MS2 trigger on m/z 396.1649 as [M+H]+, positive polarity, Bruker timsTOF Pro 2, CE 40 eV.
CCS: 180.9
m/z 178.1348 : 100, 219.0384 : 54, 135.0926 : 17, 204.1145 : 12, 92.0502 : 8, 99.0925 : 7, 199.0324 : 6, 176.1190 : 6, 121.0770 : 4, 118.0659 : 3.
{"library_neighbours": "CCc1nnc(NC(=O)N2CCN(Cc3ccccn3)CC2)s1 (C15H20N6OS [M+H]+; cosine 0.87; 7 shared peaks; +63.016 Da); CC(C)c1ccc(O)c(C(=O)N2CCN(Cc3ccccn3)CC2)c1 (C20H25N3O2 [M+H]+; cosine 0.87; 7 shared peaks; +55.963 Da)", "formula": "C18H20F3N5O2", "precursor_ion": "C18H21F3N5O2+", "fragments": "219.0384 C8H6F3N2O2+; 199.0324 C8H5F2N2O2+; 99.0925 C5H11N2+", "groups": "tertiary amine; urea; pyridine; piperazine; trifluoromethyl", "smiles": "O=C(Nc1cccn(CC(F)(F)F)c1=O)N1CCN(Cc2ccccn2)CC1"}
